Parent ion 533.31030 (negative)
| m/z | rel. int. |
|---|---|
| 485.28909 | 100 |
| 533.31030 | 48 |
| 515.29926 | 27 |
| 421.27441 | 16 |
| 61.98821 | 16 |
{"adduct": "[M-H]-", "formula": "C30H46O8", "fragments": "515.29926 C30H43O7-, 485.28909 C29H41O6-, 421.27441 C28H37O3-", "neutral_losses": "H2O (water) to 515.29926", "smiles": "CC1(CO)CC(O)C2(C(=O)O)CCC34CC3(C=CC3C5(C)C(O)C(O)C(O)C(C)(CO)C5CCC34C)C2C1", "instrument": "Orbitrap ID-X", "collision_energy": "NCE 45"}
